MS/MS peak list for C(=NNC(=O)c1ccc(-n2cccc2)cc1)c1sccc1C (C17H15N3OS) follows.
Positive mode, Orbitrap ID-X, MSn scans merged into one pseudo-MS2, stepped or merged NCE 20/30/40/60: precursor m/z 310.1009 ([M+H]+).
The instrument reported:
310.1011; 661
185.0709; 245
170.0600; 888
144.0806; 184
142.0650; 639
141.0571; 294
124.0214; 296
115.0541; 1000
89.0384; 171
80.0492; 378
63.0228; 117
53.0385; 145
